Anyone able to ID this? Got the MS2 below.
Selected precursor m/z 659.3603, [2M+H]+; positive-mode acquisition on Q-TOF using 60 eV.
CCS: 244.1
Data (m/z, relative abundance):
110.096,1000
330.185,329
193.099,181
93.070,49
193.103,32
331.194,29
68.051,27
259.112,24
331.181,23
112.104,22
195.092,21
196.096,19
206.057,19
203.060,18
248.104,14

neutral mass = 329.1773
precursor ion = C30H55N6O6S2+
fragments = 193.099 C7H17N2O2S+, 110.096 C7H12N+, 93.070 C7H9+
formula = C15H27N3O3S
rdbe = 4
groups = amide; secondary amine; sulfonamide; pyrrolidine
smiles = CC(C)NS(=O)(=O)C1CCN(C(=O)C2CCC(C3CC3)N2)C1
